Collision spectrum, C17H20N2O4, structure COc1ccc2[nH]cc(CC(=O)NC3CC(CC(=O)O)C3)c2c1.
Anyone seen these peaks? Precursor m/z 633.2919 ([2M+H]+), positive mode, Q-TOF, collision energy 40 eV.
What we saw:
Abundant, > 30 %: m/z 160.077 [C10H10NO+] 317.151 [C17H21N2O4+] 130.087 [C6H12NO2+] 112.075 [C6H10NO+]
Less abundant, 5–30 %: m/z 188.072 [C11H10NO2+] 113.059 [C6H9O2+]
CCS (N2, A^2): 249.9
